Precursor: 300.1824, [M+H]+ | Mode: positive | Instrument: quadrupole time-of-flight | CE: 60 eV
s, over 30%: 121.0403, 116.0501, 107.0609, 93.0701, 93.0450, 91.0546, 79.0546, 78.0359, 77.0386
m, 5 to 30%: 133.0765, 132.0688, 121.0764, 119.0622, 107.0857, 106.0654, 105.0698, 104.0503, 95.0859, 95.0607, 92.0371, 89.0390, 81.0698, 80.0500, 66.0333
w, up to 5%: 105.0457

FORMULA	C16H21N5O
FRAGMENTS	95.0859 C7H11+, 93.0701 C7H9+, 91.0546 C7H7+, 81.0698 C6H9+, 80.0500 C5H6N+, 79.0546 C6H7+, 78.0359 C5H4N+, 77.0386 C6H5+
NAME	N-{spiro[4.5]decan-6-yl}-[1,2,3,4]tetrazolo[1,5-a]pyridine-6-carboxamide
SMILES	O=C(NC1CCCCC12CCCC2)c1ccc2nnnn2c1
